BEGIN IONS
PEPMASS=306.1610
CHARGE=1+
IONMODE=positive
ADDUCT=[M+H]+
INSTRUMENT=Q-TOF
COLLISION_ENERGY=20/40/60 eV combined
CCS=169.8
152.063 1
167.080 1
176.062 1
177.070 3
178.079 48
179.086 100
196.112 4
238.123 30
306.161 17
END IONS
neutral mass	305.1528
fragments	238.123 C16H16NO+; 196.112 C14H14N+; 179.086 C14H11+; 178.079 C14H10+
formula	C19H19N3O
groups	amide; benzene ring; imidazole
smiles	CC(=O)NCc1ccccc1-c1ccc(Cn2ccnc2)cc1
